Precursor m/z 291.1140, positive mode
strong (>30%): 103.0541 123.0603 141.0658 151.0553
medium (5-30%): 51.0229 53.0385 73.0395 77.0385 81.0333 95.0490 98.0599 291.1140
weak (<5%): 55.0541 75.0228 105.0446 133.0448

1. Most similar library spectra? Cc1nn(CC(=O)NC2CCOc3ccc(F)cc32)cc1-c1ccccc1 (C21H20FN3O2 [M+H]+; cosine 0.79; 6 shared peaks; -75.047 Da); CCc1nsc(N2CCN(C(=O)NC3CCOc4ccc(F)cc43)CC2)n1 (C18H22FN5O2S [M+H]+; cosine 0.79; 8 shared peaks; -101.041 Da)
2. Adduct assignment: [M+H]+
3. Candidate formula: C15H15FN2O3
4. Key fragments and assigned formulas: 151.0553 C9H8FO+; 141.0658 C6H9N2O2+; 123.0603 C8H8F+; 103.0541 C8H7+; 81.0333 C5H5O+; 77.0385 C6H5+; 53.0385 C4H5+; 51.0229 C4H3+
5. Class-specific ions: 77.0385 = phenyl
6. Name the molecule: 1-(6-fluoro-3,4-dihydro-2H-1-benzopyran-4-yl)-3-[(furan-3-yl)methyl]urea
7. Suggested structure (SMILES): O=C(NCc1ccoc1)NC1CCOc2ccc(F)cc21
8. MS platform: Orbitrap ID-X, MSn scans merged into one pseudo-MS2
9. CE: stepped or merged NCE 15/20/40/60
